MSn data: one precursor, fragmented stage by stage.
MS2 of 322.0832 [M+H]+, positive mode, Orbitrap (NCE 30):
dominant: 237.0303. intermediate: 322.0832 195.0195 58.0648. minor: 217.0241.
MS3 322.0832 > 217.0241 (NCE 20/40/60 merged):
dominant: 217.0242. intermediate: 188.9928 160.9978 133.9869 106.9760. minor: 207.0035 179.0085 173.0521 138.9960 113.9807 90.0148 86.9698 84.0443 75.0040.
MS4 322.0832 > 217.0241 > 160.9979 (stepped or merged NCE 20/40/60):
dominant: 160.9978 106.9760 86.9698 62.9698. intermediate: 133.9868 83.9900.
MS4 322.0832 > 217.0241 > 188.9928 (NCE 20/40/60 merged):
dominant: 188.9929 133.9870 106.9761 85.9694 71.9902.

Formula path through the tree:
C12H15F3N3O2S+ -(C4H8FNO)-> C8H7F2N2OS+ -(C3H4O)-> C5H3F2N2S+
C12H15F3N3O2S+ -(C4H8FNO)-> C8H7F2N2OS+ -(C2H4)-> C6H3F2N2OS+
1. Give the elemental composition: C12H14F3N3O2S
2. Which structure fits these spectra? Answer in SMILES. O=C(NC1CC1)C1CN(c2nc(C(F)(F)F)cs2)CCO1
3. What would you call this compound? N-cyclopropyl-4-[4-(trifluoromethyl)-1,3-thiazol-2-yl]morpholine-2-carboxamide
